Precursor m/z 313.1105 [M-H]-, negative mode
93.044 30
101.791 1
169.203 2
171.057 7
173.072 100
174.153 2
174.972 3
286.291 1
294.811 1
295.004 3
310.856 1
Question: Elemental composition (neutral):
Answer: C16H15FN4O2
Question: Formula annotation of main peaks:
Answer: 173.072 C10H9N2O-; 171.057 C10H7N2O-
Question: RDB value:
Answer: 11
Question: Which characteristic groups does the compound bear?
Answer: amide, benzene ring, pyrazole
Question: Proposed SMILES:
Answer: Cc1ccc(-c2ncco2)cc1NC(=O)c1cnn(CCF)c1
Question: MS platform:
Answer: Bruker timsTOF Pro 2
Question: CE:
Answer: 40 eV
Question: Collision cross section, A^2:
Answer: 188.1
